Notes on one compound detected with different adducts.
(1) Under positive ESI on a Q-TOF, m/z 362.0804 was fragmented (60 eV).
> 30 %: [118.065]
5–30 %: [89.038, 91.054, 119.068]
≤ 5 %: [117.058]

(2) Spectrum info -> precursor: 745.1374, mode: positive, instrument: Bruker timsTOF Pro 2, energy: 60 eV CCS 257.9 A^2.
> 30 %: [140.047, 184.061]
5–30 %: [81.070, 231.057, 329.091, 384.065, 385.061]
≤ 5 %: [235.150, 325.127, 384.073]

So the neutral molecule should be 361.0731 from 362.0804 as [M+H]+, 361.0741 from 745.1374 as [2M+Na]+.
{"formula": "C16H15N3O5S", "fragments": "from the [2M+Na]+ precursor, 140.047 C8H7NNa+", "smiles": "Cc1ccc(S(=O)(=O)N2c3ccccc3CC2C(N)=O)cc1[N+](=O)[O-]", "name": "(2S)-1-(4-methyl-3-nitrobenzenesulfonyl)-2,3-dihydro-1H-indole-2-carboxamide"}
